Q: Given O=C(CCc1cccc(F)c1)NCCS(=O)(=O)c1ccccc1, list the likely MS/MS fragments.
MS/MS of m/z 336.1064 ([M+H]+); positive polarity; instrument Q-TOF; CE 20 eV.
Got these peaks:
186.0592 100
123.0609 10
336.1062 5
188.0561 5
151.0561 2
